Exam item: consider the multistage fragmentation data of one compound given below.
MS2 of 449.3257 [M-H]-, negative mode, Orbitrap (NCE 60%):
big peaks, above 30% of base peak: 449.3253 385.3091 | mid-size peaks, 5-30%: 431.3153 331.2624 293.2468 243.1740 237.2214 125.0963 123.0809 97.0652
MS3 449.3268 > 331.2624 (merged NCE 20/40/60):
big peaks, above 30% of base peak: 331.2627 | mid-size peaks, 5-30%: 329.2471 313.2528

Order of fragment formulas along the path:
C27H45O5- -(C5H10O3)-> C22H35O2-
{"formula": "C27H46O5", "class": "Steroids and steroid derivatives / Bile acids, alcohols and derivatives", "smiles": "CC(CC(C)C1CCC2C3C(O)C(CC)C4CC(O)CCC4(C)C3CC(O)C12C)C(=O)O"}
